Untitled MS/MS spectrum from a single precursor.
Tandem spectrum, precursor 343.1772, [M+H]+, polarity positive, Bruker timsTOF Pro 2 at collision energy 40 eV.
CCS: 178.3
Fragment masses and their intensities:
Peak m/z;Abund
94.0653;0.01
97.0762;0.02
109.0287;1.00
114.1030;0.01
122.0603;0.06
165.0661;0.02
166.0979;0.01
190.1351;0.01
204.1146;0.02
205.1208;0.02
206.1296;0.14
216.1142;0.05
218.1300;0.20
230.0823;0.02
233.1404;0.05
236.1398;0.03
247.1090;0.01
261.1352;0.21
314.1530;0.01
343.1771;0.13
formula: C18H22N4O3
groups: amide, phenol, aniline nitrogen, pyrrolidine, furan, pyrimidine
smiles: Cc1ccoc1C(=O)N1CCC(c2cc(O)nc(N3CCCC3)n2)C1
